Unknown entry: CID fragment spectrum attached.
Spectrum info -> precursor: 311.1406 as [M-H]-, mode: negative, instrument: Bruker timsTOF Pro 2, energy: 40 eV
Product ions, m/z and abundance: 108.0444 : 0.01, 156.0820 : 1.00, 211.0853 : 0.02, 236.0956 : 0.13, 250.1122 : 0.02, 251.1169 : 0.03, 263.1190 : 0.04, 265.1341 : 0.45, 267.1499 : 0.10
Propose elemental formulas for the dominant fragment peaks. 265.1341 C17H17N2O-, 236.0956 C15H12N2O-, 156.0820 C11H10N-. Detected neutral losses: CH2O2 (formic acid (or H2O + CO)) to 265.1341. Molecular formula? C18H20N2O3. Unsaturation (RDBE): 10. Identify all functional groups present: carboxylic acid, amide, benzene ring, pyridine, piperidine. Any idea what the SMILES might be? Cc1ccc2nc(C)c(C(=O)N3CCCCC3C(=O)O)cc2c1.
